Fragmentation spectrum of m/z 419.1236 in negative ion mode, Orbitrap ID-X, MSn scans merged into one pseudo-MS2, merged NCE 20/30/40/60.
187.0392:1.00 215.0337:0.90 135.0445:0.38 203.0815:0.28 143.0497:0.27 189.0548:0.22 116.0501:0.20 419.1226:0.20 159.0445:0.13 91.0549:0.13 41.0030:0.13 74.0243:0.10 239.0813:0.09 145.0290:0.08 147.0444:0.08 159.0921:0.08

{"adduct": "[M-H]-", "candidate_formulas": "C27H20N2OS (+3.0 ppm), C23H20N2O6 (-3.0 ppm), C11H26ClFN8O2S2 (+3.8 ppm), C26H22ClFO2 (+3.9 ppm), C19H24N4O3S2 (+4.5 ppm); 110 CHNOPSFCl formulas within 5 ppm", "formula": "C23H20N2O6", "fragments": "215.0337 C12H7O4-; 203.0815 C11H11N2O2-; 189.0548 C11H9O3-; 187.0392 C11H7O3-; 159.0445 C10H7O2-; 143.0497 C10H7O-; 135.0445 C8H7O2-; 116.0501 C8H6N-", "class": "Carboxylic acids and derivatives", "groups": "carboxylic acid; amide; phenol; benzene ring; indole", "smiles": "Cc1c(CC(=O)NC(Cc2c[nH]c3ccccc23)C(=O)O)c(=O)oc2cc(O)ccc12", "name": "EiM07-20340"}
